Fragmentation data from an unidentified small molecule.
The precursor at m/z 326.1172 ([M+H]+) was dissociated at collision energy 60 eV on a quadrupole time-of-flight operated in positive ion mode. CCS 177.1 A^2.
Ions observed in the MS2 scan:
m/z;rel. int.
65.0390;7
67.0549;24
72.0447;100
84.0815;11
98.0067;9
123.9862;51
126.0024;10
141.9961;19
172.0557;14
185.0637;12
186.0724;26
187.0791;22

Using [M+H]+, the arithmetic 326.1172 - 1.0073 gives 325.1099 Da for M.
10 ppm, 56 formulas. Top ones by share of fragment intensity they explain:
C14H19N3O4S +0.9 ppm, 97%
C11H20FN3O5S -2.6 ppm, 83%
C9H20ClN7O2S +3.5 ppm, 97%
C13H22F2NO2PS +6.9 ppm, 91%
Result: C14H19N3O4S (+0.9 ppm, RDBE 7). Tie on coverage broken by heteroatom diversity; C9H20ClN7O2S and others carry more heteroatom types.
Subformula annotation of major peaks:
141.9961 C5H4NO2S+, loss of C9H16N2O2
126.0024 C5H4NOS+, loss of C9H16N2O3
123.9862 C5H2NOS+, loss of C9H18N2O3
98.0067 C4H4NS+, loss of C10H16N2O4
84.0815 C5H10N+, loss of C9H10N2O4S; tetrahydropyridinium (piperidine type)
72.0447 C3H6NO+, loss of C11H14N2O3S
67.0549 C5H7+, loss of C9H13N3O4S
65.0390 C5H5+, loss of C9H15N3O4S
Bond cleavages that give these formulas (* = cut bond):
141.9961 *Nc1cc(C(=O)O)cs1
98.0067 *Nc1cc(*)cs1
84.0815 *C1CCN(*)CC1
72.0447 *C(=O)N(C)C
Verdict: CN(C)C(=O)N1CCC(C(=O)Nc2cc(C(=O)O)cs2)CC1 (formula C14H19N3O4S).
